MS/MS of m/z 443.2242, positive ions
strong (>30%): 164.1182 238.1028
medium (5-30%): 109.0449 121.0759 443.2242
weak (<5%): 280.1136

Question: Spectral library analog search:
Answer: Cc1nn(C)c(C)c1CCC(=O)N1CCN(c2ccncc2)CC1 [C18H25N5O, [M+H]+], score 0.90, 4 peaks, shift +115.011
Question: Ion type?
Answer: [M+H]+
Question: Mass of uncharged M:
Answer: 442.2169
Question: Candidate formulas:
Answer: C27H27FN4O (+0.1 ppm), C18H33ClF2N4O4 (+2.5 ppm), C26H32ClFN2O (-4.1 ppm); 67 CHNOPSFCl formulas within 5 ppm
Question: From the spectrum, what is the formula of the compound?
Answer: C27H27FN4O
Question: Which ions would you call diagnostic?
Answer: 109.0449 = fluorobenzyl
Question: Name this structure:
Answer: 3-{1-[(2-FLUOROPHENYL)METHYL]-1H-INDOL-3-YL}-1-[4-(PYRIDIN-2-YL)PIPERAZIN-1-YL]PROPAN-1-ONE
Question: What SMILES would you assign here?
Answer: O=C(CCc1cn(Cc2ccccc2F)c2ccccc12)N1CCN(c2ccccn2)CC1
Question: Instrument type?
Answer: Orbitrap ID-X
Question: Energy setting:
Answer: NCE 30%
